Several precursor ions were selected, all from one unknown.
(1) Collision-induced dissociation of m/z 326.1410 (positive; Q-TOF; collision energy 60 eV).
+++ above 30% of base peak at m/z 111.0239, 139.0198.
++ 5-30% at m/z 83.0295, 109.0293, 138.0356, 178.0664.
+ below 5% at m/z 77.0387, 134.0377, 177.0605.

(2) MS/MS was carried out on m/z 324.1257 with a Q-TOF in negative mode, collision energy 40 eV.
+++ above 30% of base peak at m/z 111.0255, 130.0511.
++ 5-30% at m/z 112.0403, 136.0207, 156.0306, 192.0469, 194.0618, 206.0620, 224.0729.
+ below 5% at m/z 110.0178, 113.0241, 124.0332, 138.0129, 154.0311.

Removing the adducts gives 325.1337 from 326.1410 as [M+H]+; 325.1330 from 324.1257 as [M-H]-.
1. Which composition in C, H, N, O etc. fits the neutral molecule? C16H20FNO5
2. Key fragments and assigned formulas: from the [M-H]- precursor, 224.0729 C11H11FNO3-, 192.0469 C10H7FNO2-, 156.0306 C6H6NO4-, 130.0511 C5H8NO3-, 111.0255 C6H4FO-
3. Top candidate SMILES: N(C(=O)c1ccc(O)c(F)c1)C1(C(=O)OC(C)(C)C)CCOC1
